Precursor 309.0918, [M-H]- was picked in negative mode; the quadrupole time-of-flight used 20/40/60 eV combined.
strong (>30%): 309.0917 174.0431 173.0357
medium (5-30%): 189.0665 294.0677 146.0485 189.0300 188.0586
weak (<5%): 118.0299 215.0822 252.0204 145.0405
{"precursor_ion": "C14H17N2O4S-", "fragments": "294.0677 C13H14N2O4S-; 189.0665 C10H9N2O2-; 174.0431 C9H6N2O2-; 173.0357 C9H5N2O2-; 146.0485 C8H6N2O-", "neutral_losses": "CH3 (a methyl radical) to 294.0677", "formula": "C14H18N2O4S", "groups": "methoxy; benzene ring; pyrimidine", "smiles": "CCCCS(=O)(=O)Cc1nc2ccc(OC)cc2c(=O)[nH]1"}
